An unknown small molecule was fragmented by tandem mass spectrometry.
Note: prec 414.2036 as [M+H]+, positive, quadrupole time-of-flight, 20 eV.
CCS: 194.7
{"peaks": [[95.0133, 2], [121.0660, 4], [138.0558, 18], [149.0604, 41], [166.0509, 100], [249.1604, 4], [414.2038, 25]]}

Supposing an [M+H]+ ion, M works out to 414.2036 - 1.0073 = 413.1963 Da.
Formula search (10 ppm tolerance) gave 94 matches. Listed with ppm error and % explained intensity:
C19H28FN3O6 +0.3 ppm, 100%
C20H32NO6P -1.0 ppm, 100%
C15H27N9O3S +1.4 ppm, 100%
C22H27N3O5 +3.0 ppm, 100%
Tie-break: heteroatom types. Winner C22H27N3O5 (+3.0 ppm, RDBE 11); runner-up C19H28FN3O6 needs more element kinds.
Given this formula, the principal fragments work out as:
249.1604 C14H21N2O2+, loss of C8H7NO3
166.0509 C8H8NO3+, loss of C14H20N2O2
149.0604 C9H9O2+, loss of C13H19N3O3
138.0558 C7H8NO2+, loss of C15H20N2O3
121.0660 C8H9O+, loss of C14H19N3O4
Identity: N-[1-(2-ethoxybenzoyl)piperidin-4-yl]-2-[1-(furan-2-yl)-N-methylformamido]acetamide, C22H27N3O5, structure CCOc1ccccc1C(=O)N1CCC(NC(=O)CN(C)C(=O)c2ccco2)CC1.
